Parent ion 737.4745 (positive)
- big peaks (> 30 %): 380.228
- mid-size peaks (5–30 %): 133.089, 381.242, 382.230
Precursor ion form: [2M+Na]+. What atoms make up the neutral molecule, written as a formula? C21H31N3O2. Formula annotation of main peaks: 133.089 C9H11N+. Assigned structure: CC(C)(C)C(=O)N1CCC(C(=O)N2CCN(c3ccccc3)CC2)CC1. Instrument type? Bruker timsTOF Pro 2. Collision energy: 40 eV. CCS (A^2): 280.6.
